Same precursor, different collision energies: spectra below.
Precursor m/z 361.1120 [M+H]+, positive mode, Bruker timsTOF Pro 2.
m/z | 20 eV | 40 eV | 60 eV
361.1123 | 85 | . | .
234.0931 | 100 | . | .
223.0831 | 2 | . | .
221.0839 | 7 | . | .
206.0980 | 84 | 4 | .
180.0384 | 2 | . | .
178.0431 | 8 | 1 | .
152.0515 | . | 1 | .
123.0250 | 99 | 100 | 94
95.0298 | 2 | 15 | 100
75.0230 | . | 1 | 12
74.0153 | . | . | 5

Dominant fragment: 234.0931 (C13H13FNO2+) at low energy, 95.0298 (C6H4F+) at high energy.
FORMULA: C19H18ClFN2O2
SMILES: O=C(Nc1ccc(Cl)cc1)C1CCN(C(=O)c2ccc(F)cc2)CC1
NAME: N-(4-chlorophenyl)-1-(4-fluorobenzoyl)piperidine-4-carboxamide
